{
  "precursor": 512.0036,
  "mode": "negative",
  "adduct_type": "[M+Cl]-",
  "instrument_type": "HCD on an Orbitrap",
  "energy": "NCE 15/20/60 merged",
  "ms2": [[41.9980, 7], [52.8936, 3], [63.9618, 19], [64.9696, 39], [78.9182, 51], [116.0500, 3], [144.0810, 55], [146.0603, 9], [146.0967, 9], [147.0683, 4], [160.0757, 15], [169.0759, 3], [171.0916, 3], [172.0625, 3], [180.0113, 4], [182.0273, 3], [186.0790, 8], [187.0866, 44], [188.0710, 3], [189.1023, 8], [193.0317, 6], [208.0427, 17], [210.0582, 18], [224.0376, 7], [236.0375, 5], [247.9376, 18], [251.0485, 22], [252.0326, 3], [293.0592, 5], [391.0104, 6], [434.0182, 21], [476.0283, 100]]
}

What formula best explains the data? C20H20BrN3O4S
Notes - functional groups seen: amide; sulfonamide; benzene ring; aryl bromide
Candidate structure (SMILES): CC(=O)Nc1onc(C)c1-c1ccc(C)c(S(=O)(=O)NCc2ccc(Br)cc2)c1
What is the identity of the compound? N-[4-(3-{[(4-BROMOPHENYL)METHYL]SULFAMOYL}-4-METHYLPHENYL)-3-METHYL-1,2-OXAZOL-5-YL]ACETAMIDE
